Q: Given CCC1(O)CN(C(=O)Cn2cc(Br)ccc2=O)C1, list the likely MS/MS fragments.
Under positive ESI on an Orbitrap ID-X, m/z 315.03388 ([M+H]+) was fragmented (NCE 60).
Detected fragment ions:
mz,intensity
42.03387,5
78.03387,3
79.04163,17
84.08076,27
96.04437,23
102.09135,11
111.03144,2
157.96008,100
173.95522,23
185.95522,41
203.96579,15
213.95024,6
